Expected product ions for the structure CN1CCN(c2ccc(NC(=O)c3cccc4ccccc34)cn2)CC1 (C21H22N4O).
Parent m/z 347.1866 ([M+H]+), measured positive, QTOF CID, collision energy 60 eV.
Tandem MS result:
- HIGH (over 30%): 127.0551 [C10H7+], 155.0501 [C11H7O+]
- MID (5 to 30%): 108.0690 [C6H8N2+], 119.0250 [C6H3N2O+], 135.0800, 136.0876 [C7H10N3+], 137.0717, 162.0671 [C8H8N3O+]
- LOW (up to 5%): 93.0454 [C5H5N2+], 107.0608 [C6H7N2+], 134.0719 [C7H8N3+], 290.1293 [C18H16N3O+]
